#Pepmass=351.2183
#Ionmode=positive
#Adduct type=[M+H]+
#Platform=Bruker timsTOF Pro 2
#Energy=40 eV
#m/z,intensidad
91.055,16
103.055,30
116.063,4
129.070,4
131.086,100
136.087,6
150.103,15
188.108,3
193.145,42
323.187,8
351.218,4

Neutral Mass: 350.2107
Candidate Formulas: C21H26N4O (+1.0 ppm), C21H34S2 (+2.4 ppm), C11H27FN10S (-4.2 ppm); 28 CHNOPSFCl formulas within 10 ppm
Formula: C21H26N4O
Fragments: 323.187 C19H23N4O+, 193.145 C10H17N4+, 150.103 C8H12N3+, 136.087 C7H10N3+, 131.086 C10H11+, 129.070 C10H9+, 103.055 C8H7+, 91.055 C7H7+
Smiles: Cc1ccc(N2CCCN(C(=O)C3(c4ccccc4)CCC3)CC2)nn1
